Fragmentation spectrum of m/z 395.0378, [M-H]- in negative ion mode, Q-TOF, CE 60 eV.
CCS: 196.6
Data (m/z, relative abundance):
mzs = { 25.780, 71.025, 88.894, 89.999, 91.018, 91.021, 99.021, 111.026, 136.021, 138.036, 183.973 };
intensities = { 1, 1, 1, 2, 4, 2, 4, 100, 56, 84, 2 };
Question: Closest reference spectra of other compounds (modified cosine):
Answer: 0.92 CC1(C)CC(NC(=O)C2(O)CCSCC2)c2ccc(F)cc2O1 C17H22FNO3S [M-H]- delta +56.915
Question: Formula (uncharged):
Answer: C18H15Cl2FN2O3
Question: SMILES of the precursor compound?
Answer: O=C(CNC(=O)c1ccc(Cl)c(Cl)c1)NC1CCOc2c(F)cccc21
Question: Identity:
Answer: 2-[(3,4-dichlorophenyl)formamido]-N-[(4S)-8-fluoro-3,4-dihydro-2H-1-benzopyran-4-yl]acetamide
